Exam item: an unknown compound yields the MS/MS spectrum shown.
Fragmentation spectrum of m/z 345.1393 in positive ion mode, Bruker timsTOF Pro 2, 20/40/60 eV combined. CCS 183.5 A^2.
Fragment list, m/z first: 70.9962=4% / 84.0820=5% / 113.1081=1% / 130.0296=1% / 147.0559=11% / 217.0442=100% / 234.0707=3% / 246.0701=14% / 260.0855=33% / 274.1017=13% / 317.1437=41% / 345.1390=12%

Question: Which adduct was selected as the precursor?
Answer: [M+H]+
Question: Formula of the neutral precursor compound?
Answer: C17H20N4O2S
Question: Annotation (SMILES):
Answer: CC1C(=O)NCCCN1Cc1csc(-c2ccc(C(N)=O)cc2)n1
